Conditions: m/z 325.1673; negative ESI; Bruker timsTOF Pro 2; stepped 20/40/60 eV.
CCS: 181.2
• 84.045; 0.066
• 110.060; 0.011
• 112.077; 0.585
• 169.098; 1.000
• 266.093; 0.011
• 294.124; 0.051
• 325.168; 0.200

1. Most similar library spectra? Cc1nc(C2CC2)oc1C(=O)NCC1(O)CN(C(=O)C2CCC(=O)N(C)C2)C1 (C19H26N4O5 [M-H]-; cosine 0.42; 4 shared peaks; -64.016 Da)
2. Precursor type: [M-H]-
3. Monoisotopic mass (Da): 326.1743
4. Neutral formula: C18H22N4O2
5. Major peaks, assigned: 169.098 C8H13N2O2-; 112.077 C6H10NO-; 84.045 C4H6NO-
6. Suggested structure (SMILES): CNC(=O)C1(C(=O)N(C)Cc2nc(-c3ccccc3)c[nH]2)CCC1
